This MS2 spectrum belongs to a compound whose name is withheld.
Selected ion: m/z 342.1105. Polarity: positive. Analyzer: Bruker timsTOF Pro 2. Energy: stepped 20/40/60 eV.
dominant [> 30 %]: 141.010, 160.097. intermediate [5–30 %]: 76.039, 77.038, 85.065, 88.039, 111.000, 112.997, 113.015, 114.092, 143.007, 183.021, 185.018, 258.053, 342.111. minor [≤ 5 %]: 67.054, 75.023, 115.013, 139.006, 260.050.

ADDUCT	[M+H]+
NEUTRAL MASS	341.1030
FRAGMENTS	258.053 C11H13ClNO4+, 183.021 C9H8ClO2+, 160.097 C7H14NO3+, 141.010 C7H6ClO+, 113.015 C6H6Cl+, 111.000 C6H4Cl+, 88.039 C3H6NO2+, 85.065 C5H9O+
FORMULA	C16H20ClNO5
RDBE	7
GROUPS	carboxylic acid, amide, benzene ring, aryl chloride
NAME	2-[3-(4-chlorophenoxy)-N-(oxan-4-yl)propanamido]acetic acid
SMILES	O=C(O)CN(C(=O)CCOc1ccc(Cl)cc1)C1CCOCC1
